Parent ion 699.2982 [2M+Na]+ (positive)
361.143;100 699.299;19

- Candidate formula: C19H19FN4O
- Peak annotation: 361.143 C19H19FN4NaO+
- MS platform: Bruker timsTOF Pro 2
- Which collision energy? 20 eV
- CCS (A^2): 251.4
